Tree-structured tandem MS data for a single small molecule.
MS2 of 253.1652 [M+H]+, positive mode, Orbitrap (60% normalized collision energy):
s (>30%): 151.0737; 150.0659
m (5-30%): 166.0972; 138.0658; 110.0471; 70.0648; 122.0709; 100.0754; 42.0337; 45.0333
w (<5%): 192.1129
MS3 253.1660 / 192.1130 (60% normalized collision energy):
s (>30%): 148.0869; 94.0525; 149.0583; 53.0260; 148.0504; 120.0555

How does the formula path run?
C12H21N4O2+, minus C2H7NO gives C10H14N3O+
Formula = C12H20N4O2
Smiles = COc1c(C)ncnc1N1CCN(CCO)CC1
